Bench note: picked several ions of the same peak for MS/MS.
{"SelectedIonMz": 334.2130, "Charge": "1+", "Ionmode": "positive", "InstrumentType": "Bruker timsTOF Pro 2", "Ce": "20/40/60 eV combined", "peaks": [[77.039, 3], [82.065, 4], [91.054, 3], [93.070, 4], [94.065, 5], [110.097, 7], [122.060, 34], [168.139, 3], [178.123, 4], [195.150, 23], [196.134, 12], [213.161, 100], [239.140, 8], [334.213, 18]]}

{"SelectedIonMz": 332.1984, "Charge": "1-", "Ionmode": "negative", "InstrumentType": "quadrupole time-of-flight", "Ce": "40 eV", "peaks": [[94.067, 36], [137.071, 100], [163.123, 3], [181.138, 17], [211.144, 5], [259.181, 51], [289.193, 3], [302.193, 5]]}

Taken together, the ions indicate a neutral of 333.2057 from 334.2130 as [M+H]+; 333.2057 from 332.1984 as [M-H]-.
Determine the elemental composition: C18H27N3O3. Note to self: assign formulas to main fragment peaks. from the [M+H]+ precursor, 239.140 C12H19N2O3+, 213.161 C11H21N2O2+, 196.134 C11H18NO2+, 195.150 C11H19N2O+, 122.060 C7H8NO+. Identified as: (2R,3R)-2-{[1-(3,5-dimethyl-1H-pyrrole-2-carbonyl)piperidin-4-yl]methyl}oxolane-3-carboxamide. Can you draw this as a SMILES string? Cc1cc(C)c(C(=O)N2CCC(CC3OCCC3C(N)=O)CC2)[nH]1.
